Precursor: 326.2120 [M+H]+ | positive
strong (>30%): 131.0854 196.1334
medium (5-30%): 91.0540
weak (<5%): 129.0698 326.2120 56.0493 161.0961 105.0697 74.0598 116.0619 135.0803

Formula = C21H27NO2
Precursor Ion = C21H28NO2+
Diagnostic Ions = 91.0540 = benzyl/tropylium
Class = Tetralins
Smiles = CCc1ccccc1OCC(O)CNC1CCCc2ccccc21
Instrument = Orbitrap ID-X
Collision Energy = stepped or merged NCE 15/20/60
